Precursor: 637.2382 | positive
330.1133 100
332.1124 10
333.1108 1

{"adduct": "[2M+Na]+", "formula": "C16H21NO3S", "fragments": "330.1133 C16H21NNaO3S+", "instrument": "Bruker timsTOF Pro 2", "collision_energy": "40 eV", "ccs": "253.5"}
